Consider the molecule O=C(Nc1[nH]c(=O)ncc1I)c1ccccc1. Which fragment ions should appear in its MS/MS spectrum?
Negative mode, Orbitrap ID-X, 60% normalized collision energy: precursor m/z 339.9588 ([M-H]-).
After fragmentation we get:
mz  Rel. Int.  Ion
41.9983  29  CNO-
65.0143  8  C3HN2-
126.9051  100  I-
145.0409  16
169.0410  4
184.0519  5  C10H6N3O-
192.9271  8  C3H2IN2-
212.0470  9  C11H6N3O2-
